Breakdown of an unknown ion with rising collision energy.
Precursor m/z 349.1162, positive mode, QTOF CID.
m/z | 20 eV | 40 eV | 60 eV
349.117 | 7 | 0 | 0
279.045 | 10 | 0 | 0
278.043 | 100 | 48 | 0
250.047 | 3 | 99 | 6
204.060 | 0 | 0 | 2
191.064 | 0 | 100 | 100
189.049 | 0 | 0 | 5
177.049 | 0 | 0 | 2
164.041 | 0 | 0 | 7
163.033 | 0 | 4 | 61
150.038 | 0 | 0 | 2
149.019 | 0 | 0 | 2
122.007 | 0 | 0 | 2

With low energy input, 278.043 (C12H12N3OS2+) is the prominent product ion; with high energy input, 191.064 (C10H11N2S+) is.
Question: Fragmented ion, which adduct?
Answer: [M+H]+
Question: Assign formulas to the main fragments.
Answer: 278.043 C12H12N3OS2+; 250.047 C11H12N3S2+; 191.064 C10H11N2S+
Question: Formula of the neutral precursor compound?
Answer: C16H20N4OS2
Question: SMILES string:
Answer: Nc1nc(SCC(=O)NCC2CC2)nc2sc3c(c12)CCCC3
